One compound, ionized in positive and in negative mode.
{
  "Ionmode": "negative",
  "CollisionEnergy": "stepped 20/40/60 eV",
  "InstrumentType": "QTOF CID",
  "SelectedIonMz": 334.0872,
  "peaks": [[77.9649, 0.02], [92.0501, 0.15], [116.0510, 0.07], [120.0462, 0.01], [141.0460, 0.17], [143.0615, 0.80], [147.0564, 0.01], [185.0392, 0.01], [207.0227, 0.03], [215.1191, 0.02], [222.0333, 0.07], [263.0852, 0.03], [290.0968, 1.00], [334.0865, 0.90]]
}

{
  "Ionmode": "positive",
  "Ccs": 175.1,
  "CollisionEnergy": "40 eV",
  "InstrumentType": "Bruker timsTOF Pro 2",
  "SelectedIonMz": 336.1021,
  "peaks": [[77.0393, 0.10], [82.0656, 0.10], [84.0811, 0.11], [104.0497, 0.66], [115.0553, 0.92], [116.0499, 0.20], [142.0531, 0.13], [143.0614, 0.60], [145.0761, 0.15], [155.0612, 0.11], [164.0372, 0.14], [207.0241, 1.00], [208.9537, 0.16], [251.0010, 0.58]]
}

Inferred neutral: 335.0945 from 334.0872 as [M-H]-, 335.0948 from 336.1021 as [M+H]+
Which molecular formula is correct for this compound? C15H17N3O4S. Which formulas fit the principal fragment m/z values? from the [M+H]+ precursor, 207.0241 C9H7N2O2S+, 164.0372 C5H10NO3S+, 145.0761 C9H9N2+, 143.0614 C9H7N2+, 84.0811 C5H10N+. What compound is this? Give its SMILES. C1CN(S(=O)(=O)c2cnn(-c3ccccc3)c2)CC1(C)C(=O)O. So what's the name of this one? 3-methyl-1-[(1-phenyl-1H-pyrazol-4-yl)sulfonyl]pyrrolidine-3-carboxylic acid.
